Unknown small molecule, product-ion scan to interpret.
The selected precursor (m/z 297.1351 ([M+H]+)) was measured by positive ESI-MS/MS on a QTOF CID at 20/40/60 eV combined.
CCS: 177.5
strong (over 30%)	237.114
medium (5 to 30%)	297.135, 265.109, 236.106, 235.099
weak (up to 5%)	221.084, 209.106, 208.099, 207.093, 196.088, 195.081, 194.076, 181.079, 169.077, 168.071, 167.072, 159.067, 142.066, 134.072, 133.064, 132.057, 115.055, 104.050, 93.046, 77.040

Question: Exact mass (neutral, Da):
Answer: 296.1273
Question: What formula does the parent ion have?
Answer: C16H17N4O2+
Question: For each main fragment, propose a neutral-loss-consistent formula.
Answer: 265.109 C15H13N4O+, 237.114 C14H13N4+, 235.099 C14H11N4+, 132.057 C7H6N3+
Question: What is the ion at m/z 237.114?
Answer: C14H13N4+
Question: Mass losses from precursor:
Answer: CH4O (methanol) to 265.109
Question: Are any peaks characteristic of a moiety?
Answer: 77.040 = phenyl
Question: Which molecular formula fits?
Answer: C16H16N4O2
Question: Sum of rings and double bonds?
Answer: 11
Question: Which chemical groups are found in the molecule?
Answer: amide, methoxy, benzene ring, pyridine, pyrazole
Question: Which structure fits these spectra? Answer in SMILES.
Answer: COC(C(=O)Nc1cnc2[nH]nc(C)c2c1)c1ccccc1
